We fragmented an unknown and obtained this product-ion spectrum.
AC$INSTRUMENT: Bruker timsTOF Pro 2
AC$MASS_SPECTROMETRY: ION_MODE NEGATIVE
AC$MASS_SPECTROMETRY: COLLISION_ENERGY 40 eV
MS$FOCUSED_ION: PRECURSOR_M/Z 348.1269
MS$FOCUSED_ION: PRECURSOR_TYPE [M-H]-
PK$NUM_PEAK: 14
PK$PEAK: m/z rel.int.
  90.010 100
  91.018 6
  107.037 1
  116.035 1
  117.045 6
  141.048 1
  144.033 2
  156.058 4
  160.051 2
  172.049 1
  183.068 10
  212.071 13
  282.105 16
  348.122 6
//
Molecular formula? C19H16FN5O. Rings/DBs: 14. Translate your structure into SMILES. N#Cc1cnn(-c2ccc(C(=O)NCCc3ccc(F)cc3)cc2)c1N.
